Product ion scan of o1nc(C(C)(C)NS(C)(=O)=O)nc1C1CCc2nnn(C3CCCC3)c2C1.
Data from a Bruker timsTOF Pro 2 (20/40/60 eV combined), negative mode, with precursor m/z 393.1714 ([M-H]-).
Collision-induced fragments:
258.1363,1000[C13H16N5O-] 135.0662,218 393.1744,176[C17H25N6O3S-] 134.0615,104[C8H8NO-] 228.0551,32
